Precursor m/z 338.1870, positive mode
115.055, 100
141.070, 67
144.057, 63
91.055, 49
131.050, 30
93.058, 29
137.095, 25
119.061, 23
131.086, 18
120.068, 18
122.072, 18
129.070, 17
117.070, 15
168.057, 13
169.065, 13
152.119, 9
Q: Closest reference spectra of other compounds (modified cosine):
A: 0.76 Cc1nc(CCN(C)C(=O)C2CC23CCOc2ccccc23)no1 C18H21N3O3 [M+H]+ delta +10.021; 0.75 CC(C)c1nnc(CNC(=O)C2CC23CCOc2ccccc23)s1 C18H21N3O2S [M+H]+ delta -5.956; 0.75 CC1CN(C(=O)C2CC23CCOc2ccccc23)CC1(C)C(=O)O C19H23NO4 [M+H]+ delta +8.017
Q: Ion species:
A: [M+H]+
Q: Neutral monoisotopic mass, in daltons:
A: 337.1790
Q: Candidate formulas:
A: C14H29Cl2N5 (-0.8 ppm), C12H25ClFN7O (+1.2 ppm), C20H23N3O2 (+2.1 ppm); 30 CHNOPSFCl formulas within 10 ppm
Q: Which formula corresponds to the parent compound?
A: C20H23N3O2
Q: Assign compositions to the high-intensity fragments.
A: 144.057 C8H6N3+; 141.070 C11H9+; 131.050 C9H7O+; 115.055 C9H7+; 91.055 C7H7+
Q: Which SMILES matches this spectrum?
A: C(=O)(C1CC12CCOc1ccccc12)N(C)c1cccnc1N(C)C
Q: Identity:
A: N-[2-(dimethylamino)pyridin-3-yl]-N-methyl-2,3-dihydrospiro[1-benzopyran-4,1'-cyclopropane]-3'-carboxamide
Q: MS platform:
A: Bruker timsTOF Pro 2
Q: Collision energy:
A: 60 eV
Q: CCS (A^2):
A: 178.3
